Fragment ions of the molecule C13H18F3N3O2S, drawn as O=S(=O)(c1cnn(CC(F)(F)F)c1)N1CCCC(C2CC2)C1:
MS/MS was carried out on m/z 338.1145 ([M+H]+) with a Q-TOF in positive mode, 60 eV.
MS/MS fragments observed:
110.0222:100 96.0816:51[C6H10N+] 83.0111:24[C2H2F3+] 212.9948:19[C5H4F3N2O2S+] 82.0658:11[C5H8N+] 124.1130:5[C8H14N+] 84.0818:4[C5H10N+] 177.0396:4 79.0551:4 80.0506:3 94.0661:3 77.0393:2 110.0973:2[C7H12N+]
CCS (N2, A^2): 169.9
